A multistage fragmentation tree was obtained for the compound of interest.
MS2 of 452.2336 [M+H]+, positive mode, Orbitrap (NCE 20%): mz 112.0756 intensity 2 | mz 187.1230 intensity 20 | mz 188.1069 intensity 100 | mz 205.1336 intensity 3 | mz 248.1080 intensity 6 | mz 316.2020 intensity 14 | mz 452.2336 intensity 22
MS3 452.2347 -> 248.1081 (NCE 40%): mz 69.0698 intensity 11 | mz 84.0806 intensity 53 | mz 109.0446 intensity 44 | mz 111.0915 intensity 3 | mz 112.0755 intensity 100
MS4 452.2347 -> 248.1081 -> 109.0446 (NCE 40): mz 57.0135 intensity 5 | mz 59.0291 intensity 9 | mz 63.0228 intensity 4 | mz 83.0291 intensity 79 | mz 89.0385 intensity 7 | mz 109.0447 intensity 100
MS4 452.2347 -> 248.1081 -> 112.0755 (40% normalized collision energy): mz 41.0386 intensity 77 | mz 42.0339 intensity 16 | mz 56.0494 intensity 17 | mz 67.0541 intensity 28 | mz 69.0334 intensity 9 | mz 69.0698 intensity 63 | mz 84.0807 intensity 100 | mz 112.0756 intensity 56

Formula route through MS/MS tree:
C26H31FN3O3+ -(C12H16N2O)-> C14H15FNO2+ -(C7H9NO2)-> C7H6F+
C26H31FN3O3+ -(C12H16N2O)-> C14H15FNO2+ -(C8H5FO)-> C6H10NO+
FORMULA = C26H30FN3O3
SMILES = O=C(NC(CN1CCCC1=O)c1ccccc1)C1CCCN(C(=O)Cc2ccc(F)cc2)C1
